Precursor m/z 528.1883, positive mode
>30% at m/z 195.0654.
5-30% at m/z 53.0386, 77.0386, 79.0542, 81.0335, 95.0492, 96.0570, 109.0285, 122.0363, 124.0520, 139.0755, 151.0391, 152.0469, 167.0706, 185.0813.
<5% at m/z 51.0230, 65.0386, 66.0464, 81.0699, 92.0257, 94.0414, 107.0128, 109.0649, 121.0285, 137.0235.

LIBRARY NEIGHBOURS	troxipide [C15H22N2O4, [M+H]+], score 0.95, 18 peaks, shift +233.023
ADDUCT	[M+H]+
FORMULA	C27H29NO10
PRECURSOR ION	C27H30NO10+
FRAGMENTS	195.0654 C10H11O4+; 152.0469 C8H8O3+; 139.0755 C8H11O2+
DIAGNOSTIC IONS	77.0386 = phenyl
SMILES	COc1cc(C(=O)OCc2cccc(COC(=O)c3cc(OC)c(OC)c(OC)c3)n2)cc(OC)c1OC
NAME	Pirozadil
INSTRUMENT	Orbitrap ID-X, MSn scans merged into one pseudo-MS2
COLLISION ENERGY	merged NCE 20/30/40/60
